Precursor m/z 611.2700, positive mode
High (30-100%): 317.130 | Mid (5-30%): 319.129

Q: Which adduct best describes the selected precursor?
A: [2M+Na]+
Q: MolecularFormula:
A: C15H22N2O2S
Q: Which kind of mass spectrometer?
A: Bruker timsTOF Pro 2
Q: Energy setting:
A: 20 eV
Q: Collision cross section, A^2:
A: 248.7
